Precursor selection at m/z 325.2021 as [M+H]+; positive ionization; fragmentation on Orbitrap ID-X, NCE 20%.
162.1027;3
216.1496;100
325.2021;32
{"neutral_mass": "324.1950", "formula": "C19H24N4O", "fragments": "216.1496 C13H18N3+, 162.1027 C9H12N3+", "groups": "pyridine; piperidine; pyrimidine", "smiles": "Cc1cccc(OCC2CCCN(c3cc(C4CC4)ncn3)C2)n1"}
